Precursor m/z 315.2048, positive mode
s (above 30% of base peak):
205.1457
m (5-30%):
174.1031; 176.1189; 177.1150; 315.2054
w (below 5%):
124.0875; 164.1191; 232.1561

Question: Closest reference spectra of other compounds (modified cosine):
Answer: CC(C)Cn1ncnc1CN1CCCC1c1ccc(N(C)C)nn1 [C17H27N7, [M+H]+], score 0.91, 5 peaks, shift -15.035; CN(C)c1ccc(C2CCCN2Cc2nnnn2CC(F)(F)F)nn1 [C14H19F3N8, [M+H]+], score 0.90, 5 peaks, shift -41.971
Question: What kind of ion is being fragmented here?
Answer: [M+H]+
Question: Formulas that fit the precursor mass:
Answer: C15H22N8 (+2.5 ppm), C16H30ClF3 (-4.1 ppm), C11H28ClFN6O (-7.0 ppm), C14H29F3N2S (-9.0 ppm); 17 CHNOPSFCl formulas within 10 ppm
Question: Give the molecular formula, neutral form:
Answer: C15H22N8
Question: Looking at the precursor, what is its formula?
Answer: C15H23N8+
Question: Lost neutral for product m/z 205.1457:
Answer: C4H6N4
Question: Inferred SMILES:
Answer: CN(C)c1ccc(C2CCCN2Cc2nnnn2C2CC2)nn1
Question: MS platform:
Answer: Bruker timsTOF Pro 2
Question: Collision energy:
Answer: 20 eV
Question: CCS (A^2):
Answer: 176.4
